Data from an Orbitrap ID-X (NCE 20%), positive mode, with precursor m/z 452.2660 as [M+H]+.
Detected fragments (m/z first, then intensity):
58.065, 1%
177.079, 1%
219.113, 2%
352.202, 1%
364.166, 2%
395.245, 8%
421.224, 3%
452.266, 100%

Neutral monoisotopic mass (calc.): 451.2583. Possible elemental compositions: C17H35ClFN9O2 (+0.2 ppm), C25H33N5O3 (+0.9 ppm), C24H37NO7 (+3.8 ppm), C15H31F6N9 (-4.3 ppm); 38 CHNOPSFCl formulas within 5 ppm. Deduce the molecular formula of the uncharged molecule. C25H33N5O3. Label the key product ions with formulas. 421.224 C24H29N4O3+, 395.245 C23H31N4O2+. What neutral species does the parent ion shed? CH5N (methylamine) to 421.224. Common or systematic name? (rac)-BAY1238097. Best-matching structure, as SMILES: CNC(=O)N1N=C(c2ccc(N3CCN(C)CC3)cc2)c2cc(OC)c(OC)cc2CC1C.
